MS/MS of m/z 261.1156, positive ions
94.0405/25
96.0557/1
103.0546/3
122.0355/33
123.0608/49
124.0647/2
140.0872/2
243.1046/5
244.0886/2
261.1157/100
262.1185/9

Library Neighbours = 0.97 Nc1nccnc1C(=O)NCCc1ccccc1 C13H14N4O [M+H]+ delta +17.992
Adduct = [M+H]+
Neutral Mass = 260.1073
Candidate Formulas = C12H20O4S (+0.4 ppm), C10H14F2N4O2 (-0.6 ppm), C13H13FN4O (+3.8 ppm), C13H16N4S (-4.8 ppm); 19 CHNOPSFCl formulas within 10 ppm
Formula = C13H13FN4O
Smiles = Nc1nccnc1C(=O)NCCc1ccccc1F
Instrument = Bruker timsTOF Pro 2
Collision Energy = 20 eV
